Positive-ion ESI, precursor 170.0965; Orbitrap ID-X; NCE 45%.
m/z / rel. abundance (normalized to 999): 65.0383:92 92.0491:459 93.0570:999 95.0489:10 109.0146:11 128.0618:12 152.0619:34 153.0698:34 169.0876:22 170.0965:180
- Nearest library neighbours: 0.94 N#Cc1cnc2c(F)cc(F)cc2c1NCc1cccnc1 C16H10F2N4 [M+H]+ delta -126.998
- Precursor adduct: [M+H]+
- Formula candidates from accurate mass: C12H11N (+0.4 ppm)
- What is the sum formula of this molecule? C12H11N
- Give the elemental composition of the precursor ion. C12H12N+
- Product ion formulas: 152.0619 C12H8+; 93.0570 C6H7N+; 92.0491 C6H6N+
- Annotated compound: Diphenylamine
- Annotated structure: c1ccc(Nc2ccccc2)cc1
